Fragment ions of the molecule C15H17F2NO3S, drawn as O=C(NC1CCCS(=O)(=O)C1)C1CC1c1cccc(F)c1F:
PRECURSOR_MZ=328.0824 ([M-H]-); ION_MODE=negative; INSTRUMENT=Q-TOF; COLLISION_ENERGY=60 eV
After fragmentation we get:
| m/z | I(rel) | Ion |
| --- | --- | --- |
| 63.962 | 100 | O2S- |
| 77.978 | 18 | CH2O2S- |
| 78.987 | 54 | CH3O2S- |
| 93.001 | 48 | C2H5O2S- |
| 133.045 | 13 | C9H6F- |
